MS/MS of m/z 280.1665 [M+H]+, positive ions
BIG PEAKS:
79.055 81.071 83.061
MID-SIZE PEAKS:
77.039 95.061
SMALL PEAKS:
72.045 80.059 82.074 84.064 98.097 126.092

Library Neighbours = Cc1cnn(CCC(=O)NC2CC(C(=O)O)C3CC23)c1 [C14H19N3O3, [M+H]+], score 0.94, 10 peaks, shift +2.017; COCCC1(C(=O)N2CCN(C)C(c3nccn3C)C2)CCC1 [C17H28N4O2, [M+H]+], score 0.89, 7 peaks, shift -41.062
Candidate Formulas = C12H26NO4P (-2.6 ppm), C13H26ClNO3 (-3.2 ppm), C14H21N3O3 (+3.3 ppm), C14H24ClF2N (+9.6 ppm); 12 CHNOPSFCl formulas within 10 ppm
Formula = C14H21N3O3
Fragments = 126.092 C7H12NO+; 95.061 C5H7N2+; 83.061 C4H7N2+; 81.071 C6H9+; 79.055 C6H7+; 77.039 C6H5+; 72.045 C3H6NO+
Rdbe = 6
Name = 4-[3-(4-methyl-1H-pyrazol-1-yl)propanamido]cyclohexane-1-carboxylic acid
Smiles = Cc1cnn(CCC(=O)NC2CCC(C(=O)O)CC2)c1
Instrument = Bruker timsTOF Pro 2
Collision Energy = 60 eV
Ccs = 171.3
